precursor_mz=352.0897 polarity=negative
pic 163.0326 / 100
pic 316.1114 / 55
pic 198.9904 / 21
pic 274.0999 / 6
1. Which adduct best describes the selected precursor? [M+Cl]-
2. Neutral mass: 317.1198
3. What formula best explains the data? C16H19N3O2S
4. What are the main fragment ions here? 316.1114 C16H18N3O2S-
5. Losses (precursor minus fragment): ClH (hydrogen chloride) to 316.1114
6. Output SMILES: CC(=O)N1CCC(C(=O)Nc2nc3c(C)cccc3s2)CC1
7. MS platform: Orbitrap ID-X
8. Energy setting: NCE 45%
